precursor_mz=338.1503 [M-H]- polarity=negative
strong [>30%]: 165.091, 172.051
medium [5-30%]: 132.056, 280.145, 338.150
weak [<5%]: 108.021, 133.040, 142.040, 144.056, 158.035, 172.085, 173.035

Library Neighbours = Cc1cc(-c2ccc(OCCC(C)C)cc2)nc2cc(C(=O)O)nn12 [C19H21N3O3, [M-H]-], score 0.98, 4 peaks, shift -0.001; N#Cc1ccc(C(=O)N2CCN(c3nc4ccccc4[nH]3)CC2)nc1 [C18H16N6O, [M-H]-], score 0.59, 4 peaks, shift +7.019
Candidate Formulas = C13H22N7O2P (+0.9 ppm), C11H22F5N3O3 (-1.6 ppm), C14H21F4N3O2 (+1.7 ppm), C19H21N3O3 (-2.1 ppm), C12H21N9OS (-4.1 ppm); 24 CHNOPSFCl formulas within 5 ppm
Formula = C19H21N3O3
Rdbe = 11
Groups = amide, benzene ring, imidazole
Smiles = CCCCOc1cccc(OCC(=O)Nc2nc3ccccc3[nH]2)c1
Instrument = Orbitrap ID-X
Collision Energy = 30% (normalized)
